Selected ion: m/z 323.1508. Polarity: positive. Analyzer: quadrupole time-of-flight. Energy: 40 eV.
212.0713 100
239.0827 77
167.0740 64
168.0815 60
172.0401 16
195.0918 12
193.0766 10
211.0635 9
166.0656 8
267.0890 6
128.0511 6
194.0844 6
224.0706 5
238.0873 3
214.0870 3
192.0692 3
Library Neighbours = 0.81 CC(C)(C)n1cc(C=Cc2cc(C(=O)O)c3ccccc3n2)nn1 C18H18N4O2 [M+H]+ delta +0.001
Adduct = [M+H]+
Neutral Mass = 322.1430
Formula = C18H18N4O2
Precursor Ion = C18H19N4O2+
Fragments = 267.0890 C14H11N4O2+; 172.0401 C10H6NO2+; 166.0656 C12H8N+; 128.0511 C9H6N+
Neutral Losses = C4H8 (butene) to 267.0890
Smiles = CC(C)(C)n1cc(C=Cc2ccc3cc(C(=O)O)ccc3n2)nn1
